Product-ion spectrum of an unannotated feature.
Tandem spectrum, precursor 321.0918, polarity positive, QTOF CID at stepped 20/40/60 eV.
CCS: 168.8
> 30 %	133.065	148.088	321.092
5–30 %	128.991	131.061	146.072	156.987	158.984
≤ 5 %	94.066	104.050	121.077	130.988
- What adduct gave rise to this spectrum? [M+H]+
- Formula: C15H14ClFN4O
- Functional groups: amide, benzene ring, pyrrolidine, aryl fluoride, aryl chloride
- Elucidated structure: Nc1ccc(C2CCCN2C(=O)c2ccc(F)cc2Cl)nn1
